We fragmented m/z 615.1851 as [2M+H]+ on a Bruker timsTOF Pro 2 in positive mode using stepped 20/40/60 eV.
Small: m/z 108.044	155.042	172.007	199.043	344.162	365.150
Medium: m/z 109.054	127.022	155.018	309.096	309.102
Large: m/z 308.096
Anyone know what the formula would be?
C15H17NO4S
Annotate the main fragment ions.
308.096 C15H18NO4S+, 199.043 C9H11O3S+, 172.007 C6H6NO3S+, 127.022 C6H7OS+, 109.054 C6H7NO+
List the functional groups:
phenol; aniline nitrogen; sulfonamide; benzene ring
Molecular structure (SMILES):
CCOc1ccc(C)cc1S(=O)(=O)Nc1cccc(O)c1
